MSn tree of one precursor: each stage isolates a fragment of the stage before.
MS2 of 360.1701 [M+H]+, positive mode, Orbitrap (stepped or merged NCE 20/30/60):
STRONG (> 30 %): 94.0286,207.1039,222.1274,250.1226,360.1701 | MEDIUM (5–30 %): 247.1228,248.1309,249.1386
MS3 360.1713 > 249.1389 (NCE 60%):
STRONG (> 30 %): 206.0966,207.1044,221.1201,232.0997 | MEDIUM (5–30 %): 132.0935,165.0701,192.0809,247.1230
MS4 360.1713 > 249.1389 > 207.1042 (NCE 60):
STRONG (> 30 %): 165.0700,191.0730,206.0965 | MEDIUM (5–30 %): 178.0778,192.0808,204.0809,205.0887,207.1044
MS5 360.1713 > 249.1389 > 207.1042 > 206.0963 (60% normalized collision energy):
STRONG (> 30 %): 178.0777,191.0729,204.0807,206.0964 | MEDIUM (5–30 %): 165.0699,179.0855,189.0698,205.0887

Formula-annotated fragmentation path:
C22H22N3O2+ -(C5H5NO2)-> C17H17N2+ -(C2H4N)-> C15H13N+ -(H)-> C15H12N+
Which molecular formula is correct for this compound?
C22H21N3O2
Any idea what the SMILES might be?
N(=Cc1ccco1)NC(=O)c1cccc(N2Cc3cc(C)c(C)cc3C2)c1
